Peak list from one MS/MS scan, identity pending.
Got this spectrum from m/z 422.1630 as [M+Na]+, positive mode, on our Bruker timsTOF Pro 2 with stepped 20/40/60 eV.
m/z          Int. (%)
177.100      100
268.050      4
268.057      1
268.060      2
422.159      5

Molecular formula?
C20H25N5O2S
In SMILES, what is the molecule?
CC(C)(c1ccccc1)c1nnc(NC(=O)N2CCCC2C(=O)NC2CC2)s1
